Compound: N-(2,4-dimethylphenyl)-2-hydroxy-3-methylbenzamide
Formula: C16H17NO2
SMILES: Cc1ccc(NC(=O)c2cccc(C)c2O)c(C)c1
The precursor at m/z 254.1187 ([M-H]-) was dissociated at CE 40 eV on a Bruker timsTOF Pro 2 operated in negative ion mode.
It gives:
mz,intensity
106.043,84
107.051,999
120.082,731
236.108,77
254.120,83
